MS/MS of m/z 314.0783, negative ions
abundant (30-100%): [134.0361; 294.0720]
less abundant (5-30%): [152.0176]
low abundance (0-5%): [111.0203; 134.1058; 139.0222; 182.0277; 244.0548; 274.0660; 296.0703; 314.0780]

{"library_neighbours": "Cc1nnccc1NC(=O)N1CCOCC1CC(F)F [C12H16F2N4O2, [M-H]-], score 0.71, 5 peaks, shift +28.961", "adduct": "[M-H]-", "neutral_mass": "315.0853", "formula": "C13H15F2N3O2S", "precursor_ion": "C13H14F2N3O2S-", "fragments": "294.0720 C13H13FN3O2S-, 152.0176 C7H6NOS-, 134.0361 C6H4N3O-", "name": "1-(2,2-difluoroethyl)-N-[3-hydroxy-1-(thiophen-2-yl)propyl]-1H-pyrazole-5-carboxamide", "smiles": "O=C(NC(CCO)c1cccs1)c1ccnn1CC(F)F", "instrument": "Bruker timsTOF Pro 2", "collision_energy": "20 eV", "ccs": "166.3"}
